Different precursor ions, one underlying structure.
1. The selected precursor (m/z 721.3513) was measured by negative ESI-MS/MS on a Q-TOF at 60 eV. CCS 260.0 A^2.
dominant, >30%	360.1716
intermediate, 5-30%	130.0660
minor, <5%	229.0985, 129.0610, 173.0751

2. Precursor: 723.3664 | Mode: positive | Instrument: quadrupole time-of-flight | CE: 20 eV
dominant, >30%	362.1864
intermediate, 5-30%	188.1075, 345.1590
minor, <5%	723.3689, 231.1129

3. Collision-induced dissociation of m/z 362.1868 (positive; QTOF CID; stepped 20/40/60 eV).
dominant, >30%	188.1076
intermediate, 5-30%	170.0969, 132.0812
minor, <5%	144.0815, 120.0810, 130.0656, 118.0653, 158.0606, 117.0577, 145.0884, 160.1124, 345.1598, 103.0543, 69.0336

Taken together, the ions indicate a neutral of 361.1793 from 721.3513 as [2M-H]-, 361.1796 from 723.3664 as [2M+H]+, 361.1795 from 362.1868 as [M+H]+.
{"formula": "C22H23N3O2", "fragments": "from the [2M+H]+ precursor, 362.1864 C22H24N3O2+, 345.1590 C22H21N2O2+, 188.1075 C12H14NO+", "smiles": "Cc1ccc2[nH]c(C(=O)NC(C)c3cccc(N4CCCC4=O)c3)cc2c1"}
